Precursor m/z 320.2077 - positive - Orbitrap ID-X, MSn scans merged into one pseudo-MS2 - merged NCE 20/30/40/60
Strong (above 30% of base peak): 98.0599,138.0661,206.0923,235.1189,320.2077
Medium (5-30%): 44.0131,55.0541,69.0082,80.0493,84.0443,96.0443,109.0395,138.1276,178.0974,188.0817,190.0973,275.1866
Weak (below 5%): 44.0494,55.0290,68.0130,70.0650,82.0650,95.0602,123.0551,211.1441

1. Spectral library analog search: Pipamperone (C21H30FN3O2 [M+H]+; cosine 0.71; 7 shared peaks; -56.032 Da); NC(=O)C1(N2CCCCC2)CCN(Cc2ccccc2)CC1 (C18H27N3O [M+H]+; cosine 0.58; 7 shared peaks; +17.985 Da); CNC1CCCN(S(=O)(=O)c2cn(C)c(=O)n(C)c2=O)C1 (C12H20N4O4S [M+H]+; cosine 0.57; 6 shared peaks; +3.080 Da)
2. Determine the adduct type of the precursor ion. [M+H]+
3. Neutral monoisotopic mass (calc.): 319.2008
4. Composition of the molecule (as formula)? C16H25N5O2
5. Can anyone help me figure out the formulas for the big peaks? 275.1866 C15H23N4O+; 235.1189 C11H15N4O2+; 206.0923 C10H12N3O2+; 190.0973 C10H12N3O+; 138.0661 C6H8N3O+; 109.0395 C5H5N2O+; 98.0599 C5H8NO+; 44.0131 CH2NO+
6. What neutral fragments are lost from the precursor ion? CH3NO (formamide (or NH3 + CO)) to 275.1866, C5H11N (piperidine) to 235.1189
7. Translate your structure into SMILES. Cc1cc(=O)nc(N2CCC(C(N)=O)(N3CCCCC3)CC2)[nH]1
